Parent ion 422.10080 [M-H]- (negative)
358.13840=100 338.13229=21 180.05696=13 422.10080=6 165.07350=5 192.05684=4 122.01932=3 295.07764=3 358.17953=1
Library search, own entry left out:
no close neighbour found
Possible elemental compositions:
C11H24ClFN5O7P (-1.2 ppm), C19H22FN3O3S2 (-1.4 ppm), C13H27ClNO10P (+4.6 ppm); 105 CHNOPSFCl formulas within 5 ppm
Provide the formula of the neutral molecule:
C19H22FN3O3S2
Key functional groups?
amide; aniline nitrogen; sulfonamide; thioether; benzene ring; aryl fluoride
Any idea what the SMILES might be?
CC(C)Sc1ccc(CC(=O)Nc2cc3c(cc2F)N(C)S(=O)(=O)N3C)cc1
Instrument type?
Orbitrap ID-X
Energy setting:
NCE 15
